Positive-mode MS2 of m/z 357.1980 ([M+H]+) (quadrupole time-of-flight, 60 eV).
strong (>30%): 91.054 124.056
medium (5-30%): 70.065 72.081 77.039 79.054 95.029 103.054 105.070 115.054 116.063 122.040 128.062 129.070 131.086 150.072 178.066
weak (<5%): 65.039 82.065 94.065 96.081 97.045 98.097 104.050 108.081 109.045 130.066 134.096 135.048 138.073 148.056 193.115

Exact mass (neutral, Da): 356.1900. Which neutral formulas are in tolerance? C21H25FN2O2 (+2.0 ppm), C14H30F2N4S2 (+7.7 ppm), C11H29FN8S2 (-9.4 ppm); 50 CHNOPSFCl formulas within 10 ppm. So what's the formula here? C21H25FN2O2. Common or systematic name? 1-(2-fluorophenyl)-3-[(2-hydroxy-4-phenylbutyl)(methyl)amino]pyrrolidin-2-one. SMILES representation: OC(CCc1ccccc1)CN(C)C1CCN(c2ccccc2F)C1=O.
